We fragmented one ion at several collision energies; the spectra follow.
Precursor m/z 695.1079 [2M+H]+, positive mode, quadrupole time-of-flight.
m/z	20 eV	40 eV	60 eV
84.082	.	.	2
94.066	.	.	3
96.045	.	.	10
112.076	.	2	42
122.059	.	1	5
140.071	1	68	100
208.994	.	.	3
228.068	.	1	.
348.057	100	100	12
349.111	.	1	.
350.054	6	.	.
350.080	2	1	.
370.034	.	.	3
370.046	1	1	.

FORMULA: C16H14ClN3O2S
SMILES: n1oc(C2CCN(C)C(=O)C2)nc1-c1sc2ccccc2c1Cl
